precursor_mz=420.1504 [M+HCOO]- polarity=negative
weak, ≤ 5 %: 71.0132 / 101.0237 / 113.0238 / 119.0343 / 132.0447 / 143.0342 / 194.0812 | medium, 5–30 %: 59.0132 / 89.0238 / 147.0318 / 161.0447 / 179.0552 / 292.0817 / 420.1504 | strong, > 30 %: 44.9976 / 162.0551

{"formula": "C16H25NO9", "fragments": "292.0817 C14H14NO6-; 179.0552 C6H11O6-; 162.0551 C9H8NO2-; 161.0447 C6H9O5-; 147.0318 C8H5NO2-; 89.0238 C3H5O3-; 59.0132 C2H3O2-; 44.9976 CHO2-", "smiles": "COC1CC(OC2OC(CO)C(O)C(O)C2O)C(=CC#N)C(O)C1OC", "name": "Simmondsin", "reported_from": "Simmondsia chinensis", "instrument": "Orbitrap ID-X", "collision_energy": "NCE 15/20/60 merged"}
